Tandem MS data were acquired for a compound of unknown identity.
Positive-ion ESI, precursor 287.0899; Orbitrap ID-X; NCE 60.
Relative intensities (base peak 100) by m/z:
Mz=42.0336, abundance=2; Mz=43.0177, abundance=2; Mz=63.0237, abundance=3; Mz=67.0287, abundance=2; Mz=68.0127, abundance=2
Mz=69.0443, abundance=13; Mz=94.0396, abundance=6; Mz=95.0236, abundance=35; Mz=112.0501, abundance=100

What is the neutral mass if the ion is [M+H]+? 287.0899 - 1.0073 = 286.0826 Da.
My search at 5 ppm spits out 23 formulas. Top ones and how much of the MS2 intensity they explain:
C9H11FN6O4 +0.1 ppm, 100%
C7H13F3N6OS +0.9 ppm, 100%
C10H15N4O4P -1.6 ppm, 100%
C12H10N6O3 +4.1 ppm, 98%
Peak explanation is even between C9H11FN6O4 and C10H15N4O4P. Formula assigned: C9H11FN6O4 (+0.1 ppm, RDBE 7).
Fragment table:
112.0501 C4H6N3O+, loss of C5H6FN3O3
95.0236 C4H3N2O+, loss of C5H9FN4O3
94.0396 C4H4N3+, loss of C5H8FN3O4
69.0443 C3H5N2+, loss of C6H7FN4O4
63.0237 C2H4FO+, loss of C7H8N6O3
Best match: Azvudine (C9H11FN6O4), SMILES [N-]=[N+]=NC1(CO)OC(n2ccc(N)nc2=O)C(F)C1O
